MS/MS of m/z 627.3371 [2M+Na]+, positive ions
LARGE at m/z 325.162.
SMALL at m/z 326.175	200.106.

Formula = C16H22N4O2
Smiles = CCc1ccc(C2CCCCN2C(=O)c2cnnn2CC)o1
Name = 1-(1-ethyl-1H-1,2,3-triazole-5-carbonyl)-2-(5-ethylfuran-2-yl)piperidine
Instrument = Bruker timsTOF Pro 2
Collision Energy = 20/40 eV combined
Ccs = 267.3
